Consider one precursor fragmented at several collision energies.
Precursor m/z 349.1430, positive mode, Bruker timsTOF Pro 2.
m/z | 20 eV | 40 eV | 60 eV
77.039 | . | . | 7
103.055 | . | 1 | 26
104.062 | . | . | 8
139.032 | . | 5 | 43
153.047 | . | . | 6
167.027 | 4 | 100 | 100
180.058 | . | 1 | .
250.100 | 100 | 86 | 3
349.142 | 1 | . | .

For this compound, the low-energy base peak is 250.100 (C14H17ClNO+) and the high-energy base peak is 167.027 (C9H8ClO+).
{"adduct": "[M+H]+", "fragments": "250.100 C14H17ClNO+, 167.027 C9H8ClO+, 139.032 C8H8Cl+, 103.055 C8H7+", "formula": "C17H21ClN4O2", "smiles": "Cc1cc(Cl)c(C(=O)N2CCCC2Cn2cc(CO)nn2)cc1C"}
